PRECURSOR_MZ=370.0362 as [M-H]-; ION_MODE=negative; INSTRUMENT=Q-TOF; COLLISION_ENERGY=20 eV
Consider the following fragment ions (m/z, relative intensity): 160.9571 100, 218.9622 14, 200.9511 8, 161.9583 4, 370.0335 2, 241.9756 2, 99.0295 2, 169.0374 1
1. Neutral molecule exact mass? 371.0440
2. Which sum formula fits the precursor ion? C15H14Cl2N3O4-
3. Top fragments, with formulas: 200.9511 C8H3Cl2O2-; 160.9571 C6H3Cl2O-
4. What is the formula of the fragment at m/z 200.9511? C8H3Cl2O2-
5. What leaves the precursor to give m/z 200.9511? C7H11N3O2
6. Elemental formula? C15H15Cl2N3O4
7. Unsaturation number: 9
8. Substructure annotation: amide, benzene ring, morpholine, aryl chloride
9. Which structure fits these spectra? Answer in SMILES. Cc1noc(C2COCCN2C(=O)COc2cc(Cl)ccc2Cl)n1
